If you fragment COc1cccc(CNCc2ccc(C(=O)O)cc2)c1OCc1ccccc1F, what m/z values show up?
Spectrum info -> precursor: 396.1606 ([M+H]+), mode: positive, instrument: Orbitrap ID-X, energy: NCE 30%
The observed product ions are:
idx,MZ,intensity (%),assignment
1,71.0492,8,
2,109.0451,100,C7H6F+
3,135.0446,6,C8H7O2+
4,185.0768,23,C13H10F+
5,213.0722,37,C14H10FO+
6,245.0987,29,C15H14FO2+
